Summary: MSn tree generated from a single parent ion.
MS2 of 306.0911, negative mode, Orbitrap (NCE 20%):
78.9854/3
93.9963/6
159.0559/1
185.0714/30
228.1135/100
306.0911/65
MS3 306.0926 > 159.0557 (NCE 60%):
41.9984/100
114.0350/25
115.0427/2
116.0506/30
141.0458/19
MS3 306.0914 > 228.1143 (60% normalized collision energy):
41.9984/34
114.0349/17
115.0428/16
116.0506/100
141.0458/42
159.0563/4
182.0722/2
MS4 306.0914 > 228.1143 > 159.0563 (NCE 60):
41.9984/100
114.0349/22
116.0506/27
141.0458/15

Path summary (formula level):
C14H16N3O3S- -(C5H9NO2S)-> C9H7N2O-
C14H16N3O3S- -(CH2O2S)-> C13H14N3O- -(C4H7N)-> C9H7N2O-
{"adduct": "[M-H]-", "formula": "C14H17N3O3S", "smiles": "CS(=O)(=O)N1CCN(C(=O)c2cccc3cc[nH]c23)CC1"}
